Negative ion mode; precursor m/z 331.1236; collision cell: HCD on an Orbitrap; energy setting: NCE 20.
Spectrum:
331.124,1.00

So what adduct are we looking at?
[M-H]-
Candidate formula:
C16H20N4O2S
